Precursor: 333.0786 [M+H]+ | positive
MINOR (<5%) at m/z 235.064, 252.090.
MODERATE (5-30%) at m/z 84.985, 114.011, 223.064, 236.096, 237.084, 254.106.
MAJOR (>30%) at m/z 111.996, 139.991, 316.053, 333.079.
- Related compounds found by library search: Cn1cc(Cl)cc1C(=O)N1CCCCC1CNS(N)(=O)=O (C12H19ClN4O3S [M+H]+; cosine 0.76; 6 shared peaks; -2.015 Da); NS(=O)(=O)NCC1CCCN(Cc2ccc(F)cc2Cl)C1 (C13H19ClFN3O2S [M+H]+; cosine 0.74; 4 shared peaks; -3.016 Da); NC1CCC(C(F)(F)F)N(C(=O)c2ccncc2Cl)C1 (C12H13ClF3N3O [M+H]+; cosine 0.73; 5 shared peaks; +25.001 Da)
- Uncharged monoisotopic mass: 332.0710
- Possible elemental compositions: C12H17ClN4O3S (+1.0 ppm), C12H16F4O4S (+2.4 ppm), C12H19F3O3S2 (-4.4 ppm), C13H17F5S2 (+6.4 ppm), C8H19Cl2N6O2P (+8.8 ppm); 94 CHNOPSFCl formulas within 10 ppm
- Which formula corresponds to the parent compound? C12H17ClN4O3S
- Which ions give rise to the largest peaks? 316.053 C12H15ClN3O3S+, 254.106 C12H17ClN3O+, 236.096 C12H15ClN3+
- Annotation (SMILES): NS(=O)(=O)NCC1CCCN(C(=O)c2ccncc2Cl)C1
- Instrument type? Bruker timsTOF Pro 2
- Which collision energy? stepped 20/40/60 eV
- Collision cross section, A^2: 169.0
